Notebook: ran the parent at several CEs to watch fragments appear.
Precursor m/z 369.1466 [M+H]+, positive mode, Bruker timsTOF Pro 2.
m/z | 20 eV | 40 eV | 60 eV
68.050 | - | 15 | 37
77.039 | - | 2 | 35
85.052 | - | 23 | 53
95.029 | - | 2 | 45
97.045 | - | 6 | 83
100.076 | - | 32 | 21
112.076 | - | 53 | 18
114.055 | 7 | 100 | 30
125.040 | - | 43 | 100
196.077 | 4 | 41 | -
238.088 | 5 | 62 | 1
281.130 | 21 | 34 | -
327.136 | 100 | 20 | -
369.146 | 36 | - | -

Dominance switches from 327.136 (C15H20FN2O5+) to 125.040 (C7H6FO+) across the collision energy range.
{"formula": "C17H21FN2O6", "smiles": "CC(=O)N(CC(=O)O)CC1CN(C(=O)COc2ccccc2F)CCO1"}
